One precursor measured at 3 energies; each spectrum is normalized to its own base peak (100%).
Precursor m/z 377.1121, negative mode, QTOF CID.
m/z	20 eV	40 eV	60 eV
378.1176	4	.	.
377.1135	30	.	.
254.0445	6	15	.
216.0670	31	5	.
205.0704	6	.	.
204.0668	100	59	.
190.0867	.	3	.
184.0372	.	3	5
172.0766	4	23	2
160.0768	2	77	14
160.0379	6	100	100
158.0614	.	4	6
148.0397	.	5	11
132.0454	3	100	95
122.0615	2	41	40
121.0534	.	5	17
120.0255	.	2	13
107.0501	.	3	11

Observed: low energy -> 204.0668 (C11H10NO3-) base peak; high energy -> 160.0379 (C7H5F3N-) base peak.
adduct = [M-H]-
fragments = 254.0445 C12H7F3NO2-; 216.0670 C12H10NO3-; 204.0668 C11H10NO3-; 172.0766 C11H10NO-; 160.0768 C10H10NO-; 160.0379 C7H5F3N-; 148.0397 C8H6NO2-; 132.0454 C8H6NO-
formula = C19H17F3N2O3
name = N-(2-hydroxy-4-methylphenyl)-5-oxo-1-[3-(trifluoromethyl)phenyl]pyrrolidine-3-carboxamide
smiles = Cc1ccc(NC(=O)C2CC(=O)N(c3cccc(C(F)(F)F)c3)C2)c(O)c1
